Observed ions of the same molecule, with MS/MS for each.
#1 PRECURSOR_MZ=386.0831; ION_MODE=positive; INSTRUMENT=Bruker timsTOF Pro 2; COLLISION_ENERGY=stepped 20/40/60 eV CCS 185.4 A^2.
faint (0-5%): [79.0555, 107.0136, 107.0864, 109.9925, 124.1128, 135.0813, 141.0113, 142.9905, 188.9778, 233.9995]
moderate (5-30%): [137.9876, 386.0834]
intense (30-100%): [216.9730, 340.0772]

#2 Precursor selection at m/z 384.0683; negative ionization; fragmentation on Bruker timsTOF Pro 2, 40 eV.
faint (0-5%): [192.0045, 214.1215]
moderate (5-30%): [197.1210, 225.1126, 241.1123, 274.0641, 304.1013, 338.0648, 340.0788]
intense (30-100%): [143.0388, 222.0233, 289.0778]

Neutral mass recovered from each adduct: 385.0758 from 386.0831 as [M+H]+; 385.0756 from 384.0683 as [M-H]-.
formula	C17H20ClNO5S
fragments	from the [M-H]- precursor, 338.0648 C16H17ClNO3S-, 304.1013 C16H18NO3S-, 289.0778 C15H15NO3S-, 274.0641 C15H13ClNO2-, 222.0233 C10H8NO3S-
smiles	CS(=O)(=O)c1ccc(Cl)c(C(=O)N2C(C(=O)O)CC3CCCCC32)c1
